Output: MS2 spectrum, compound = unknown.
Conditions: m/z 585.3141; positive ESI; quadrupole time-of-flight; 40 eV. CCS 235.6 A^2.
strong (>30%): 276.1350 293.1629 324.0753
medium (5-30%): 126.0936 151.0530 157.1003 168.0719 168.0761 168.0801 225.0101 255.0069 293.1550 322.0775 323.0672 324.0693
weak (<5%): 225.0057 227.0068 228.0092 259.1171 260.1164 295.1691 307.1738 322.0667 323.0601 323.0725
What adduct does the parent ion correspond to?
[2M+H]+
Give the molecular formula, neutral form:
C14H20N4O3
Give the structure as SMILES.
COc1ncc(NC(=O)C2CCCC(N)C2)cc1C(N)=O
